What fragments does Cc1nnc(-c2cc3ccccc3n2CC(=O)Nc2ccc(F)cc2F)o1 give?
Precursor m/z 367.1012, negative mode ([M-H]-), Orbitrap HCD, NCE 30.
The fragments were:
| 质荷比 | 相对强度 | 归属 |
| ---: | ---: | ---: |
| 305.0843 | 100 | C17H10FN4O- |
| 347.0948 | 46 | C19H12FN4O2- |
| 277.0835 | 28 |  |
| 141.0456 | 17 | C9H5N2- |
| 250.0783 | 11 |  |
| 136.0200 | 11 | C7H3FNO- |
| 262.0786 | 11 |  |
| 290.0734 | 9 |  |
